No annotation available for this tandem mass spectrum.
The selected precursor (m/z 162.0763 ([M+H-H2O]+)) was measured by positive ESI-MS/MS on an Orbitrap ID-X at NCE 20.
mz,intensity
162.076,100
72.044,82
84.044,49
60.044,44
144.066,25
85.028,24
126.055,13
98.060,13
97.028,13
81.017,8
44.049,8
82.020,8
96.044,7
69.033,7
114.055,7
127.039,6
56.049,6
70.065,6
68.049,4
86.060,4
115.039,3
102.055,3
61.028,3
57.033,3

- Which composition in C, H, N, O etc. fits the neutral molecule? C6H13NO5
- Resolved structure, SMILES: NC(C=O)C(O)C(O)C(O)CO
- Occurrence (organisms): Escherichia coli
